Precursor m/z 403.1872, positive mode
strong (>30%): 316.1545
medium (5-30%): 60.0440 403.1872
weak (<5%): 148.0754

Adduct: [M+H]+
Neutral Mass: 402.1791
Candidate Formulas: C14H32ClFN6S2 (-0.8 ppm), C21H26N2O6 (+2.1 ppm), C24H31ClOS (+3.8 ppm), C19H23FN6O3 (-4.1 ppm), C11H25ClF2N10O2 (-4.8 ppm); 63 CHNOPSFCl formulas within 5 ppm
Formula: C21H26N2O6
Fragments: 316.1545 C18H22NO4+, 148.0754 C9H10NO+, 60.0440 C2H6NO+
Smiles: COc1ccc(C=Cc2cc(OC)c(OC)c(OC)c2)cc1NC(=O)C(N)CO
Name: Ombrabulin
Instrument: Orbitrap ID-X
Collision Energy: NCE 20%
